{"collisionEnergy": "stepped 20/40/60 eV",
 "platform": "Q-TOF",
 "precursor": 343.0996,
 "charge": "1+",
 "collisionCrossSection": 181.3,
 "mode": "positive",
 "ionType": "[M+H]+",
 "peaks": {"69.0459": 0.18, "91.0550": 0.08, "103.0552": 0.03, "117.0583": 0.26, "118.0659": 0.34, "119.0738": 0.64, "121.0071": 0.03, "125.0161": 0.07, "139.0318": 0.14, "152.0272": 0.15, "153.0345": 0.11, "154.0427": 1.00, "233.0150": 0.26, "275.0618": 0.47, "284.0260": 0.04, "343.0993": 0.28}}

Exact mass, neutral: 342.0917
Molecular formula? C14H19ClN4O2S
Peak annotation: 275.0618 C11H16ClN2O2S+, 233.0150 C8H10ClN2O2S+, 119.0738 C8H9N+, 118.0659 C8H8N+, 117.0583 C8H7N+
Rings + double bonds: 7
Identify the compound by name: {[2-(4-chlorophenyl)-2-(1H-imidazol-1-yl)ethyl]sulfamoyl}(propan-2-yl)amine
SMILES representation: CC(C)NS(=O)(=O)NCC(c1ccc(Cl)cc1)n1ccnc1
